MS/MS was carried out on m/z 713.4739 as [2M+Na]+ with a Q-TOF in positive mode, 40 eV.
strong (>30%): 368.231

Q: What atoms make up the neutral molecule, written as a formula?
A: C20H31N3O2
